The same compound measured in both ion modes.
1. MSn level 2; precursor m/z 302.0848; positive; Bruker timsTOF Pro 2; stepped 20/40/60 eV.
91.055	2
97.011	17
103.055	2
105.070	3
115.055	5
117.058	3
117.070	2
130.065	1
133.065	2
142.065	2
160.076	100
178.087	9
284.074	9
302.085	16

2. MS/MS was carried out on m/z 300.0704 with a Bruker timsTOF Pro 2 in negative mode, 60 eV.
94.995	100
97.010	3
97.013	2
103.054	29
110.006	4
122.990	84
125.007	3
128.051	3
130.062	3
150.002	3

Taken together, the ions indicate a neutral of 301.0775 from 302.0848 as [M+H]+, 301.0777 from 300.0704 as [M-H]-.
Question: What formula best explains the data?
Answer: C16H15NO3S
Question: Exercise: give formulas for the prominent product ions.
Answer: from the [M+H]+ precursor, 284.074 C16H14NO2S+; 178.087 C10H12NO2+; 160.076 C10H10NO+; 115.055 C9H7+; 97.011 C5H5S+
Question: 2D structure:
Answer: O=C(O)c1cccc2c1CN(C(=O)Cc1ccsc1)CC2
